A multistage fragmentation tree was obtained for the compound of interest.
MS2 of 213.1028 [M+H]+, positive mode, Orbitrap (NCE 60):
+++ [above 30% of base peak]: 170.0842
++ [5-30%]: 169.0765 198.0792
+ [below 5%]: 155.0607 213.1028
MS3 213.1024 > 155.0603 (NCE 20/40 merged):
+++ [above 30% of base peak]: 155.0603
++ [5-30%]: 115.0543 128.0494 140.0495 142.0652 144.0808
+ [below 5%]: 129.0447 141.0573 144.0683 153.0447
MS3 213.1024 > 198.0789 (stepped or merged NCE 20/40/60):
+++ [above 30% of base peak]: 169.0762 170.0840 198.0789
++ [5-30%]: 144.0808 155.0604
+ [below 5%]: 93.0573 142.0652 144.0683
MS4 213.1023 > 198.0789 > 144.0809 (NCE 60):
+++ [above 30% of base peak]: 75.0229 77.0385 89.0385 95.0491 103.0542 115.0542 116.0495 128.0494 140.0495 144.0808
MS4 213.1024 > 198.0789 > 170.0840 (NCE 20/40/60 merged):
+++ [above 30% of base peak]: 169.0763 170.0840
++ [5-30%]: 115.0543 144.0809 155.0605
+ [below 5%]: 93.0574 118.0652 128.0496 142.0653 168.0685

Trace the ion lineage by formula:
C13H13N2O+ -(C3H6O)-> C10H7N2+
C13H13N2O+ -(CH3)-> C12H10N2O+ -(CO)-> C11H10N2+
State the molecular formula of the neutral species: C13H12N2O
To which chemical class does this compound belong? Alkaloids and derivatives > Harmala alkaloids
Biosynthesis-based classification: Alkaloids > Tryptophan alkaloids
Please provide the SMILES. COc1ccc2c(c1)[nH]c1c(C)nccc12
Name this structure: Harmine
